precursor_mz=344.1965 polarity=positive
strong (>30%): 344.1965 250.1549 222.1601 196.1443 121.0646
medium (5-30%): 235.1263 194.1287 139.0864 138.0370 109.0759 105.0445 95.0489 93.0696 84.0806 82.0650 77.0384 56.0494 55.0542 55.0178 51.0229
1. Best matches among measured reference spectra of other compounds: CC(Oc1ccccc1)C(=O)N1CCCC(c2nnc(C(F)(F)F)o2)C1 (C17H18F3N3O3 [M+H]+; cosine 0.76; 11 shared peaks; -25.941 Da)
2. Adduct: [M+H]+
3. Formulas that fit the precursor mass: C11H29N5O5S (+0.8 ppm), C19H25N3O3 (-1.1 ppm), C14H25F4N3O2 (+2.7 ppm), C14H28F3N3OS (-3.8 ppm), C19H28ClF2N (+4.0 ppm); 19 CHNOPSFCl formulas within 5 ppm
4. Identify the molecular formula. C19H25N3O3
5. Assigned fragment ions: 250.1549 C13H20N3O2+, 222.1601 C12H20N3O+, 196.1443 C10H18N3O+, 121.0646 C8H9O+, 95.0489 C6H7O+, 56.0494 C3H6N+, 55.0178 C3H3O+, 51.0229 C4H3+
6. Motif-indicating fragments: 77.0384 = phenyl
7. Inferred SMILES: c1ccccc1OC(C)C(=O)N1CCC(c2nnc(C(C)C)o2)CC1
8. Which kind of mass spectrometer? Orbitrap ID-X, MSn scans merged into one pseudo-MS2
9. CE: merged NCE 20/30/40/60
